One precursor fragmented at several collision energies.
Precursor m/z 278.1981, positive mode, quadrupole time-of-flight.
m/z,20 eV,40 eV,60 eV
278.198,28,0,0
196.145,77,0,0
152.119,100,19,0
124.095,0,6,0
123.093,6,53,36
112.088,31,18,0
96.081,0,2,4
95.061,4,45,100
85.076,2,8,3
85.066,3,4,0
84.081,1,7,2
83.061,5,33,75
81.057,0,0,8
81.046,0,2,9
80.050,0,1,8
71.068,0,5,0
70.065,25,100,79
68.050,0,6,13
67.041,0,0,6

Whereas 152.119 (C8H14N3+) is the most intense fragment under gentle conditions, 95.061 (C5H7N2+) prevails under harsh ones.
- Ion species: [M+H]+
- Formula: C14H23N5O
- Structure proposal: c1(CNC(C)Cn2cc(C)cn2)noc(CCCC)n1
